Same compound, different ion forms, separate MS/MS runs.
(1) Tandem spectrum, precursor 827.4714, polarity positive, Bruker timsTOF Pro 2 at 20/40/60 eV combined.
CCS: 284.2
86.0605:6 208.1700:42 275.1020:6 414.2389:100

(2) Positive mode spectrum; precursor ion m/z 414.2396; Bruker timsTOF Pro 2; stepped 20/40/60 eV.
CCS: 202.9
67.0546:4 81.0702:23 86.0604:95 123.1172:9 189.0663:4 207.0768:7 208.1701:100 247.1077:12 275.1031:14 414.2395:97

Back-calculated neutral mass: 413.2321 from 827.4714 as [2M+H]+; 413.2323 from 414.2396 as [M+H]+.
{"formula": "C23H31N3O4", "fragments": "from the [M+H]+ precursor, 275.1031 C14H15N2O4+, 247.1077 C13H15N2O3+, 208.1701 C13H22NO+, 86.0604 C4H8NO+, 81.0702 C6H9+", "smiles": "COc1cc2ncn(CCCC(=O)NC(C)C3CC4CCC3C4)c(=O)c2cc1OC"}
